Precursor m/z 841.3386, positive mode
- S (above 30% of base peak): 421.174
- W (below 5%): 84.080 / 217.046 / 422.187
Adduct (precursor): [2M+H]+. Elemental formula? C22H23F3N2O3. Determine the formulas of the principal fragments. 421.174 C22H24F3N2O3+, 84.080 C5H10N+. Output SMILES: O=C(NC1CCN(C(=O)c2ccc(COCC(F)(F)F)cc2)CC1)c1ccccc1. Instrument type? Bruker timsTOF Pro 2. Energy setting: 40 eV. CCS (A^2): 286.3.
